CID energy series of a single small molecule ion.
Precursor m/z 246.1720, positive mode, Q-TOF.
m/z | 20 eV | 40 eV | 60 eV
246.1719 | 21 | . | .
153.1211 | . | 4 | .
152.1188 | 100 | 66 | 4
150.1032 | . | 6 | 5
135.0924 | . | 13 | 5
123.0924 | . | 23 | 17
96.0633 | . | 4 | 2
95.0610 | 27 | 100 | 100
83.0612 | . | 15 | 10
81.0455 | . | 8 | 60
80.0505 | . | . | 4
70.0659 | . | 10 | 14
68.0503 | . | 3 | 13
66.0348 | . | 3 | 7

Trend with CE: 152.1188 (C8H14N3+) dominant early, 95.0610 (C5H7N2+) dominant late.
Adduct: [M+H]+
Fragments: 152.1188 C8H14N3+; 135.0924 C8H11N2+; 123.0924 C7H11N2+; 95.0610 C5H7N2+; 83.0612 C4H7N2+; 81.0455 C4H5N2+; 70.0659 C4H8N+; 68.0503 C4H6N+
Formula: C13H19N5
Smiles: Cc1n[nH]cc1CN1CCCC(c2ccn[nH]2)C1
